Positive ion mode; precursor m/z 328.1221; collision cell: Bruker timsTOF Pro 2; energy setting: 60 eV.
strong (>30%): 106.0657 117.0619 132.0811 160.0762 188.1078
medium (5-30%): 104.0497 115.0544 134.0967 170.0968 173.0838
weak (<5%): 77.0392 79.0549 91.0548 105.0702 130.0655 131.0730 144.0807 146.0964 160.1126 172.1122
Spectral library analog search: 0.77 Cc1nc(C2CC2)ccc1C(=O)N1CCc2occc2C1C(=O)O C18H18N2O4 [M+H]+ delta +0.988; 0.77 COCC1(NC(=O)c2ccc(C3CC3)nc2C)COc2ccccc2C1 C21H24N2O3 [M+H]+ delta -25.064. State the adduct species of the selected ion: [M+H]+. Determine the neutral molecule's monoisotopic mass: 327.1140. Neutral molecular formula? C15H21NO5S. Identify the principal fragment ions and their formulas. 188.1078 C12H14NO+; 160.0762 C10H10NO+; 134.0967 C9H12N+; 132.0811 C9H10N+; 106.0657 C7H8N+. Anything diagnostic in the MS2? 91.0548 = benzyl/tropylium. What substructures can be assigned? amide, sulfone, alcohol, benzene ring. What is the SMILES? CC(C(=O)N1CCCc2ccccc21)S(=O)(=O)CC(O)CO. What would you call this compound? 2-(2,3-dihydroxypropanesulfonyl)-1-(1,2,3,4-tetrahydroquinolin-1-yl)propan-1-one.
